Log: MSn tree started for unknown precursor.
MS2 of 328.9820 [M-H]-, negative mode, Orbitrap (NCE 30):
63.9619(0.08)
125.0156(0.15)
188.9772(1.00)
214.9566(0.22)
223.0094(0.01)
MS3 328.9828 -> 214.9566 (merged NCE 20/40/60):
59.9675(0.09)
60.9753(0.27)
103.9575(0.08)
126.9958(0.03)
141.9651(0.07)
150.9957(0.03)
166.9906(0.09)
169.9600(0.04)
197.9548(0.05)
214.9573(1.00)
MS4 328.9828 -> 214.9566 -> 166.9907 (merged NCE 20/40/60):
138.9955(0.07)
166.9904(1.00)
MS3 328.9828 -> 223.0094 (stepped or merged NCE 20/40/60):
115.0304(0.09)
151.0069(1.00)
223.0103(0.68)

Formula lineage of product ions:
C12H10ClN2O3S2- -(C4H6N2S)-> C8H4ClO3S- -(OS)-> C8H4ClO2-
Question: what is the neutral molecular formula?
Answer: C12H11ClN2O3S2
Question: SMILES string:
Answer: c1(Cl)ccc(S(=O)(=O)CC(=O)Nc2nc(C)cs2)cc1
